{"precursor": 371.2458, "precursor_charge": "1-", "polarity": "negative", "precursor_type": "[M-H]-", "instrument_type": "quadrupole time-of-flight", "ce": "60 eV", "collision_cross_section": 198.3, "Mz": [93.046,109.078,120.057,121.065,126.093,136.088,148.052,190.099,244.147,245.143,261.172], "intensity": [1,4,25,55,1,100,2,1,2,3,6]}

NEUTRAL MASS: 372.2525
PRECURSOR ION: C21H31N4O2-
FRAGMENTS: 261.172 C14H21N4O-; 136.088 C7H10N3-; 121.065 C8H9O-; 120.057 C6H6N3-; 109.078 C6H9N2-
FORMULA: C21H32N4O2
RDBE: 8
GROUPS: amide, pyrimidine
SMILES: CC(C)c1ncc(NC(=O)C2CCC(NC(=O)CC3CCCC3)CC2)cn1
